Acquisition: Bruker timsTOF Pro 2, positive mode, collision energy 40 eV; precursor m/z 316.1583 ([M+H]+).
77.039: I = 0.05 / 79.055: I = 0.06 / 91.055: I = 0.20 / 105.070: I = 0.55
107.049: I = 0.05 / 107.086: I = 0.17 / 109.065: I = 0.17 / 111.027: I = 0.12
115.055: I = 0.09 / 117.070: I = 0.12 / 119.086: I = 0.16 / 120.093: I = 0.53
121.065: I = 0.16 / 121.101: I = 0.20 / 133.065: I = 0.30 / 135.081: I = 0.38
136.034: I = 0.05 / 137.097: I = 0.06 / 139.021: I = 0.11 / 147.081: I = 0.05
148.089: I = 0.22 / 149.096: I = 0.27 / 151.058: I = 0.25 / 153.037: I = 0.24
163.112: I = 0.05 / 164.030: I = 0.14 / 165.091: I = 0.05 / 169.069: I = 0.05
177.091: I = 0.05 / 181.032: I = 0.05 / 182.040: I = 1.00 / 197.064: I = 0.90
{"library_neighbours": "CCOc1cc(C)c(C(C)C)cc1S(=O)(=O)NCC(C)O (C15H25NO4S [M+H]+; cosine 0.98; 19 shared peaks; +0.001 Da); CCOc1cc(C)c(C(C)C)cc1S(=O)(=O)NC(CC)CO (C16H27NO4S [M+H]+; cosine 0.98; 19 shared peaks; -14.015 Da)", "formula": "C15H25NO4S", "fragments": "197.064 C10H13O2S+, 182.040 C9H10O2S+, 151.058 C9H11S+, 149.096 C10H13O+, 135.081 C9H11O+, 133.065 C9H9O+, 120.093 C9H12+, 105.070 C8H9+", "diagnostic_ions": "91.055 = benzyl/tropylium", "smiles": "CCOc1cc(C)c(C(C)C)cc1S(=O)(=O)NCCCO"}
